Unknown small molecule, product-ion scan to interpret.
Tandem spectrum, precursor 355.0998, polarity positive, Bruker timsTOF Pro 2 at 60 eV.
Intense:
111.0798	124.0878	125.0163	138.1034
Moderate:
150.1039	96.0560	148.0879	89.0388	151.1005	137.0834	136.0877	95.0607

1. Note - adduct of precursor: [M+H]+
2. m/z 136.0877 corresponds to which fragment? C7H10N3+
3. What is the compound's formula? C15H19ClN4O2S
4. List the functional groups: sulfonamide; benzene ring; aryl chloride
5. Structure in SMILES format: CCc1nc2n(n1)CC(NS(=O)(=O)c1ccc(C)c(Cl)c1)CC2
